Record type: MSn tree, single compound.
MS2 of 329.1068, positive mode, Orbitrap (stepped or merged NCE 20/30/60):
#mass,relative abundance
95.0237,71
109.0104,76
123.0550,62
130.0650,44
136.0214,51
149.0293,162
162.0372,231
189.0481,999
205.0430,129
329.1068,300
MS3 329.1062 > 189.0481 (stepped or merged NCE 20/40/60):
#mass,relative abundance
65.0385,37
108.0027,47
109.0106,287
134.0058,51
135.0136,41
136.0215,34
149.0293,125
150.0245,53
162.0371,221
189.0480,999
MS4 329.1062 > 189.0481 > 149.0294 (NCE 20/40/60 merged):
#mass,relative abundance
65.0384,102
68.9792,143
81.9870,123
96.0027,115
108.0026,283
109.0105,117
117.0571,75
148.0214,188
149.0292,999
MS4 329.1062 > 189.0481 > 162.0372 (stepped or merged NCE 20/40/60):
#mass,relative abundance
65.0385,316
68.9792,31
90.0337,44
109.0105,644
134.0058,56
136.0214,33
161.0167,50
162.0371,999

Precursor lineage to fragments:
C16H17N4O2S+ -(C6H8N2O2)-> C10H9N2S+ -(C2H2N)-> C8H7NS+
C16H17N4O2S+ -(C6H8N2O2)-> C10H9N2S+ -(CHN)-> C9H8NS+
adduct	[M+H]+
formula	C16H16N4O2S
smiles	CCn1nccc1C(=O)OC1CN(c2nc3ccccc3s2)C1
